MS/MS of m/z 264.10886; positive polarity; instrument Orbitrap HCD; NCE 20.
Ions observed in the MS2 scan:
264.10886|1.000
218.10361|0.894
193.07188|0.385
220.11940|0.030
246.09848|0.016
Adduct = [M+H]+
Candidate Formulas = C9H15F2N5S (-0.1 ppm), C11H13N5O3 (-1.0 ppm), C10H17NO7 (+4.1 ppm), C6H16F3N5OS (-4.5 ppm); 8 CHNOPSFCl formulas within 5 ppm
Formula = C11H13N5O3
Precursor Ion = C11H14N5O3+
Rdbe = 8
Smiles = Cc1cc(C)n2nc(C(=O)N(C)CC(=O)O)nc2n1
